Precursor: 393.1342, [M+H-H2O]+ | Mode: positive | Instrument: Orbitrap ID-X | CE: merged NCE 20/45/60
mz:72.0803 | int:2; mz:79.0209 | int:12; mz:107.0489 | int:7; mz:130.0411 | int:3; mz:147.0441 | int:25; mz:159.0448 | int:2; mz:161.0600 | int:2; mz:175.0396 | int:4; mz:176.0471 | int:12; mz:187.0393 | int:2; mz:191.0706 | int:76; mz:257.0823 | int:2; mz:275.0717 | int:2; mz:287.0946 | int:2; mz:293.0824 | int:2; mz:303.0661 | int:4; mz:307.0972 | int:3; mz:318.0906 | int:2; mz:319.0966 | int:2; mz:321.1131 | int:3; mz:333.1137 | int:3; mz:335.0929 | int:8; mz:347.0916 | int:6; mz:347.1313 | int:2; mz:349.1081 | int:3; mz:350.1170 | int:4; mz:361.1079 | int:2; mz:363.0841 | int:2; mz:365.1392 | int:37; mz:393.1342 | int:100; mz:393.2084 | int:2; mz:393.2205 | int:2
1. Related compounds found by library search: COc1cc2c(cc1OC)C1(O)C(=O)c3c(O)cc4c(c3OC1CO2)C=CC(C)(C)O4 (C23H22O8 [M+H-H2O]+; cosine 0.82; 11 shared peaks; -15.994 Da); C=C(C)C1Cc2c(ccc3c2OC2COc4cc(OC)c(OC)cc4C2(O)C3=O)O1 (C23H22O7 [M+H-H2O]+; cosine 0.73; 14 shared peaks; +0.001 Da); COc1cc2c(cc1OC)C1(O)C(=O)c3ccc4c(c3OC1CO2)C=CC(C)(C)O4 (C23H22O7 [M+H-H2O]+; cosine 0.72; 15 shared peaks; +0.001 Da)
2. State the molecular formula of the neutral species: C23H22O7
3. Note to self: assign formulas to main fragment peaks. 365.1392 C22H21O5+, 335.0929 C20H15O5+, 191.0706 C11H11O3+, 176.0471 C10H8O3+, 147.0441 C9H7O2+
4. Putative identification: Sarcolobine
5. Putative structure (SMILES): C12COc3cc(OC)c(OC)cc3C1(O)C(=O)c1ccc3c(c1O2)C1C(O3)C1(C)C
6. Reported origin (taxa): Sarcolobus globosus
